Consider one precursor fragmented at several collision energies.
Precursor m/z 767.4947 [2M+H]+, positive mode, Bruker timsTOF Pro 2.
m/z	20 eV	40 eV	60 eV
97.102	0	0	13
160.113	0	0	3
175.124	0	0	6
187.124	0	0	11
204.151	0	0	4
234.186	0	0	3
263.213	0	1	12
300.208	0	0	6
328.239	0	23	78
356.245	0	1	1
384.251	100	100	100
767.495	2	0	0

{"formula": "C20H29N7O", "smiles": "CC(C)(C(=O)NCC12CCCC1CN(c1ccc3nnnn3n1)C2)C1CCC1"}
